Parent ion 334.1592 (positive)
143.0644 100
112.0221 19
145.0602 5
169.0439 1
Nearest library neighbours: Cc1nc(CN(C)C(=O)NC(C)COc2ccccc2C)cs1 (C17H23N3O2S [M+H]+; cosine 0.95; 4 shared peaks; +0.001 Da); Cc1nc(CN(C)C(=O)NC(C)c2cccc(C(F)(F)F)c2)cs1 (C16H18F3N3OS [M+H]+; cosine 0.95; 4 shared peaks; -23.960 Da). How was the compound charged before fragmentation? [M+H]+. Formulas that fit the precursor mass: C13H26ClF2NO4 (+0.2 ppm), C12H26F2NO5P (+0.8 ppm), C17H23N3O2S (+2.5 ppm), C10H26ClFN5O2P (+6.8 ppm); 48 CHNOPSFCl formulas within 10 ppm. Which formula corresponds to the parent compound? C17H23N3O2S. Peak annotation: 143.0644 C6H11N2S+; 112.0221 C5H6NS+. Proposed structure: Cc1cccc(OCC(C)NC(=O)N(C)Cc2csc(C)n2)c1. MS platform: Bruker timsTOF Pro 2. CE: 20 eV. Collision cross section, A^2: 179.1.
